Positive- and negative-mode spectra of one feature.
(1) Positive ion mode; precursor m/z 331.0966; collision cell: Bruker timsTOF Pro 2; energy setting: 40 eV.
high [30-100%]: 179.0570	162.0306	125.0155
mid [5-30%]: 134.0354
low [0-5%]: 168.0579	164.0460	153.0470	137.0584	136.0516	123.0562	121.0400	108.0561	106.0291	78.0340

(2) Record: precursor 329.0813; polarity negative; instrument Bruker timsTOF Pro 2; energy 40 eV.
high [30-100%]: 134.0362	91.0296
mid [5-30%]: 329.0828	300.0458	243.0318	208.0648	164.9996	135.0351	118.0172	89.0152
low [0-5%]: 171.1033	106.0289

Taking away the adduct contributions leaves 330.0893 from 331.0966 as [M+H]+, 330.0886 from 329.0813 as [M-H]-.
FORMULA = C16H15ClN4O2
FRAGMENTS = from the [M-H]- precursor, 134.0362 C6H4N3O-
SMILES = CCC(NC(=O)c1ccc2n[nH]c(=O)n2c1)c1cccc(Cl)c1
